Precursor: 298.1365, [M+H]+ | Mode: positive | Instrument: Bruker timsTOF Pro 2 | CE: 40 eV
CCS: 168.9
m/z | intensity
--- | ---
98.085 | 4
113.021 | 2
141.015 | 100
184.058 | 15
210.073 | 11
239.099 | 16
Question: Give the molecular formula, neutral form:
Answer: C14H17F2N3O2
Question: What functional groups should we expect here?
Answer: amide, tertiary amine, benzene ring, piperazine, aryl fluoride
Question: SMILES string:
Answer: NC(=O)CCN1CCN(C(=O)c2ccc(F)cc2F)CC1
